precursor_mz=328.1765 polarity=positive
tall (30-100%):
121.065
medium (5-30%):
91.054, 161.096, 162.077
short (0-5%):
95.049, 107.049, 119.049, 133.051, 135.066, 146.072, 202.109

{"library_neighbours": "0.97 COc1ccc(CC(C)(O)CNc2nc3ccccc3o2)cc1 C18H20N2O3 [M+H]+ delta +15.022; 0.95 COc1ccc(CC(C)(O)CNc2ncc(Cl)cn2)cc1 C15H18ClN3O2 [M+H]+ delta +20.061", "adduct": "[M+H]+", "formula": "C17H21N5O2", "groups": "alcohol, methoxy, benzene ring, imidazole, pyrimidine", "smiles": "COc1ccc(CC(C)(O)CNc2ncnc3c2ncn3C)cc1", "instrument": "Orbitrap ID-X", "collision_energy": "60% (normalized)"}
